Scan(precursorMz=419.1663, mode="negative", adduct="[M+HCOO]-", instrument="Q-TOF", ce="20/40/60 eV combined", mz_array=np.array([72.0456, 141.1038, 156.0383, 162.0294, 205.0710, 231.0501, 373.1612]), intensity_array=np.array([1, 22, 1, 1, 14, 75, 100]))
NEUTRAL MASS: 374.1678
FORMULA: C15H21F3N6O2
PRECURSOR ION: C16H22F3N6O4-
FRAGMENTS: 373.1612 C15H20F3N6O2-, 231.0501 C8H6F3N4O-, 205.0710 C7H8F3N4-, 141.1038 C7H13N2O-
SMILES: CNC(=O)C1CCCN(C(=O)NCCNc2nccc(C(F)(F)F)n2)C1
